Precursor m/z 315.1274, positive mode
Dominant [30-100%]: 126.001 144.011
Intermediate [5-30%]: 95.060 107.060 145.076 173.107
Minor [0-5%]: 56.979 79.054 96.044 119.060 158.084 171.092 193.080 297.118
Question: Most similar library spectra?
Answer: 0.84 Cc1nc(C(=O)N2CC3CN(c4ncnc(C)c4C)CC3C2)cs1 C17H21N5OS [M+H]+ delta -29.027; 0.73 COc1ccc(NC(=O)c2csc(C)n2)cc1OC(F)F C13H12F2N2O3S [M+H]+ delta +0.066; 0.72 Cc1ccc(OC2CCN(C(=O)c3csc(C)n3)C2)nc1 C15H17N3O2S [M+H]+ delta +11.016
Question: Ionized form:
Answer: [M+H]+
Question: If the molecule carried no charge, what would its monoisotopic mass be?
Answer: 314.1201
Question: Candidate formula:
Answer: C16H18N4OS
Question: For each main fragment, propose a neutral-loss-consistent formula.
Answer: 173.107 C11H13N2+; 145.076 C9H9N2+; 126.001 C5H4NOS+; 107.060 C6H7N2+; 96.044 C5H6NO+; 95.060 C5H7N2+; 79.054 C6H7+
Question: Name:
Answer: 2-[1-(2-methyl-1,3-thiazole-4-carbonyl)-octahydropyrrolo[2,3-c]pyrrol-5-yl]pyridine
Question: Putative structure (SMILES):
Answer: Cc1nc(C(=O)N2CCC3CN(c4ccccn4)CC32)cs1
Question: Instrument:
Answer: Orbitrap ID-X
Question: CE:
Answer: NCE 60%
